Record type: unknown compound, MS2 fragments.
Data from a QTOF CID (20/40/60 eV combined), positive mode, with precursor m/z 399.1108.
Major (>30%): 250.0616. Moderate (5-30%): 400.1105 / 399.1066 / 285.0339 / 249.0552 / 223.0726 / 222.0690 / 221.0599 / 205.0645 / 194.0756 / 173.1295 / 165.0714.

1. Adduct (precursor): [M+H]+
2. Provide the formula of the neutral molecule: C21H19ClN2O4
3. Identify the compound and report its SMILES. CN1CCC(NC(=O)c2oc3ccccc3c2COc2ccccc2Cl)C1=O
4. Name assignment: 3-[(2-chlorophenoxy)methyl]-N-(1-methyl-2-oxopyrrolidin-3-yl)-1-benzofuran-2-carboxamide
